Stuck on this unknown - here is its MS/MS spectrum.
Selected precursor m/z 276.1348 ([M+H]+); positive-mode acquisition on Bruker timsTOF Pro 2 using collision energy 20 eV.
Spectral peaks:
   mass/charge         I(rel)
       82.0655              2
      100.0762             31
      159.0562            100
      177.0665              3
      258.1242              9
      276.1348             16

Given [M+H]+, one obtains M = 276.1348 - 1.0073 = 275.1275 Da.
Within 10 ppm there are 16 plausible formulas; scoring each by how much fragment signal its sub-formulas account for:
C14H17N3O3 +1.9 ppm, 100%
C12H22NO4P -4.1 ppm, 100%
C13H22ClNO3 -4.7 ppm, 100%
Fragment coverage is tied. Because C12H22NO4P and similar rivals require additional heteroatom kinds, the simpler C14H17N3O3 is chosen (+1.9 ppm; RDBE 8).
Breaking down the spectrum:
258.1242 C14H16N3O2+, loss of water (H2O)
159.0562 C9H7N2O+, loss of C5H11NO2
100.0762 C5H10NO+, loss of C9H8N2O2
Fragment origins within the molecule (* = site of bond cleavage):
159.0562 *C(=O)c1cc(C)cc2c[nH]nc12
Hence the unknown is Cc1cc(C(=O)N2CC(O)CC2CO)c2n[nH]cc2c1, corresponding to C14H17N3O3.
Caveat: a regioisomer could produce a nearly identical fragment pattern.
